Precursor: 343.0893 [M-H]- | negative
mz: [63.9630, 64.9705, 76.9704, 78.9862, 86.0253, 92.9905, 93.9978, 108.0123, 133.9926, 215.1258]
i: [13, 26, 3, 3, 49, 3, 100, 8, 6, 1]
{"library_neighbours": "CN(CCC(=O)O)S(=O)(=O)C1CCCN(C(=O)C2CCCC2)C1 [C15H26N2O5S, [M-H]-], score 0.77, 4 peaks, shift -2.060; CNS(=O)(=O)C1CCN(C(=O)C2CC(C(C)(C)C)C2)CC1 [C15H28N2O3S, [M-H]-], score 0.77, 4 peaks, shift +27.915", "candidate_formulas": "C15H21ClN2O3S (+1.3 ppm), C13H23ClF2N2S2 (+1.9 ppm), C11H20O12 (+3.2 ppm); 95 CHNOPSFCl formulas within 10 ppm", "formula": "C15H21ClN2O3S", "rdbe": "6", "smiles": "C(C(=O)N(Cc1ccccc1Cl)C1CCCC1)S(=O)(=O)NC", "instrument": "Bruker timsTOF Pro 2", "collision_energy": "40 eV", "ccs": "177.3"}
